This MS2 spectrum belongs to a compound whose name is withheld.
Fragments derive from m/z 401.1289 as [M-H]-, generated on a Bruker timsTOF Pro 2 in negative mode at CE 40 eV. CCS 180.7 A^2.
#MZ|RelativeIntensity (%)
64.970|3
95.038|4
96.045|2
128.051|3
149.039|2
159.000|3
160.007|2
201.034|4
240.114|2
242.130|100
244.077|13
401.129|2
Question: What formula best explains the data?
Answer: C19H22N4O4S
Question: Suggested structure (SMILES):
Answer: c1[nH]c2ccccc2c1CC(=O)N1CCN(S(=O)(=O)c2c(C)noc2C)CC1
